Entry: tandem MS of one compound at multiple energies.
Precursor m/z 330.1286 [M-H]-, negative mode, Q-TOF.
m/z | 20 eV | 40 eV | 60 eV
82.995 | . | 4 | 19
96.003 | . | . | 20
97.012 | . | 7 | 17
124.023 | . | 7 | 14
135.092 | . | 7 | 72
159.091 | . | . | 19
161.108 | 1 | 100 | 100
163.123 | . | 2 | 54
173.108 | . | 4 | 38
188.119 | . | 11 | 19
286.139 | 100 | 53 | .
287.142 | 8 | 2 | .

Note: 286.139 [C16H20N3S-] is the top peak at low CE, replaced by 161.108 [C10H13N2-] once the energy is high.
FORMULA: C17H21N3O2S
SMILES: CC(C)(C)c1ncc2c(n1)CCN(Cc1csc(C(=O)O)c1)C2
